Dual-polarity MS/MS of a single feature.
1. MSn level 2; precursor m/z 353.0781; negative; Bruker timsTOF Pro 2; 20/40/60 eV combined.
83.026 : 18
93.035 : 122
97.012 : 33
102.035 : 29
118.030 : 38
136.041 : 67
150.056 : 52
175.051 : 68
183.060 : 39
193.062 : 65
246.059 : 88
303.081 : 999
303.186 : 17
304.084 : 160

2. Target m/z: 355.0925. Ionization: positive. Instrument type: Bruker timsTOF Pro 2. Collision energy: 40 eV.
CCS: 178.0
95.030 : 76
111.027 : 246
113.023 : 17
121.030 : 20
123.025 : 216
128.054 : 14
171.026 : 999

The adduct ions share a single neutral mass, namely 354.0854 from 353.0781 as [M-H]-; 354.0852 from 355.0925 as [M+H]+.
What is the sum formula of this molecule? C16H16F2N2O3S
Major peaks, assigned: from the [M+H]+ precursor, 111.027 C6H7S+
Top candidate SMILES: O=C(CNC(=O)c1ccccc1OC(F)F)NCCc1cccs1
